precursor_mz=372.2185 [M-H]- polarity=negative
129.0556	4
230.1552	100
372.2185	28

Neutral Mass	373.2253
Candidate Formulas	C22H31NO4 (+1.3 ppm), C13H30F3N7S (+6.0 ppm), C11H31N7O7 (-7.3 ppm); 31 CHNOPSFCl formulas within 10 ppm
Formula	C22H31NO4
Precursor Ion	C22H30NO4-
Fragments	230.1552 C15H20NO-; 129.0556 C6H9O3-
Smiles	CC1(C)CCC(C)(C)c2cc(C(=O)NCC3(C(=O)O)CCOCC3)ccc21
Instrument	Bruker timsTOF Pro 2
Collision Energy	40 eV
Ccs	201.3
